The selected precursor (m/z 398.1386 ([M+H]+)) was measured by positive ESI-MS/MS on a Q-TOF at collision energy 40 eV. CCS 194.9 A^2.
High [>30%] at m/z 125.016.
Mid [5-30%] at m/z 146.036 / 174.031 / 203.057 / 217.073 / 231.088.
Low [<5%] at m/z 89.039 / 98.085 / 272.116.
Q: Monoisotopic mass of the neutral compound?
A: 397.1306
Q: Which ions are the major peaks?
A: 231.088 C11H11N4O2+; 203.057 C9H7N4O2+; 125.016 C7H6Cl+
Q: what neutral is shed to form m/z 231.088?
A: C9H10ClN
Q: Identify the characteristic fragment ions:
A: 125.016 = chlorobenzyl
Q: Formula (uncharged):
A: C20H20ClN5O2
Q: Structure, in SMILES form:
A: O=C(c1cc2c(=O)[nH]cnc2cn1)N1CCCN(Cc2ccc(Cl)cc2)CC1
